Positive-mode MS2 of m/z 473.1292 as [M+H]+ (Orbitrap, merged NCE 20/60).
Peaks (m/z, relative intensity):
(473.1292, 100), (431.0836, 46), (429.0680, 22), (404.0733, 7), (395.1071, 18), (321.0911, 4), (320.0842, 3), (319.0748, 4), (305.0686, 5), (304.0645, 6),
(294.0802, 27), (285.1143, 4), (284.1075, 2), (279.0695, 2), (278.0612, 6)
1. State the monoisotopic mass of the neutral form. 472.1222
2. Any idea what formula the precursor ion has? C27H23Cl2N4+
3. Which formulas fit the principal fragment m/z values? 431.0836 C24H17Cl2N4+, 429.0680 C24H15Cl2N4+, 319.0748 C18H12ClN4+, 304.0645 C18H11ClN3+, 285.1143 C18H13N4+
4. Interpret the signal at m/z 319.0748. C18H12ClN4+
5. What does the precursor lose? C3H6 (propene) to 431.0836
6. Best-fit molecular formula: C27H22Cl2N4
7. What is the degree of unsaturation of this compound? 18
8. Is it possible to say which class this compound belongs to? Organoheterocyclic compounds > Diazanaphthalenes > Benzodiazines
9. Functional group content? aniline nitrogen, benzene ring, aryl chloride
10. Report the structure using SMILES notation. CC(C)N=c1cc2n(-c3ccc(Cl)cc3)c3ccccc3nc-2cc1Nc1ccc(Cl)cc1
11. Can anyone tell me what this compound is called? clofazimine
